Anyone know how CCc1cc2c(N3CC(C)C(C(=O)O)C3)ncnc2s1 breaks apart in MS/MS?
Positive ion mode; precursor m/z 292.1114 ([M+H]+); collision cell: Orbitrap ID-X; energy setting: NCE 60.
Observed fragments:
55.0542/23 [C4H7+] | 67.0541/31 [C5H7+] | 150.0246/18 [C7H6N2S+] | 163.0325/94 [C8H7N2S+] | 190.0434/29 [C9H8N3S+] | 192.0590/100 [C9H10N3S+] | 227.0513/20 | 232.0906/85 [C12H14N3S+] | 256.0902/19 [C14H14N3S+] | 262.0646/19 [C12H12N3O2S+] | 277.0883/22 [C13H15N3O2S+] | 292.1118/29 [C14H18N3O2S+]
